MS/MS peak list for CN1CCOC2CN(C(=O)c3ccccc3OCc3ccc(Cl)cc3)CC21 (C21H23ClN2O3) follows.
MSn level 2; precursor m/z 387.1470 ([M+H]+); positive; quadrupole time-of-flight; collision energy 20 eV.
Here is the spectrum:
mz|rel. int.|annotation
121.029|5|C7H5O2+
125.016|100|C7H6Cl+
141.103|13|C7H13N2O+
143.119|4|C7H15N2O+
169.098|15|C8H13N2O2+
245.037|10|C14H10ClO2+
261.124|19|C14H17N2O3+
267.127|16|
387.148|93|C21H24ClN2O3+
Ion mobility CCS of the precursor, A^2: 181.1
